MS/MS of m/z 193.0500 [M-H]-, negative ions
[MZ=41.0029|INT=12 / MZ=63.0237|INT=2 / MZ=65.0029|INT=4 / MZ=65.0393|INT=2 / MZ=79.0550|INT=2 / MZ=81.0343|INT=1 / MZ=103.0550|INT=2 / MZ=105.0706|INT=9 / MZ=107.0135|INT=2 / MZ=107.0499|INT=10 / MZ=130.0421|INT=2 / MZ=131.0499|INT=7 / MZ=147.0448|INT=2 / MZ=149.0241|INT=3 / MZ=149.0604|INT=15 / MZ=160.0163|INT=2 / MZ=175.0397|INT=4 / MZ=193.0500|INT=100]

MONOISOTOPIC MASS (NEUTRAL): 194.0579. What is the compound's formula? C10H10O4. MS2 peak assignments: 149.0604 C9H9O2-; 131.0499 C9H7O-; 107.0499 C7H7O-; 105.0706 C8H9-; 41.0029 C2HO-. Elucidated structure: CC1Cc2cc(O)cc(O)c2C(=O)O1. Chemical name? 6-Hydroxymellein. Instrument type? Orbitrap ID-X. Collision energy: stepped or merged NCE 20/45/60.
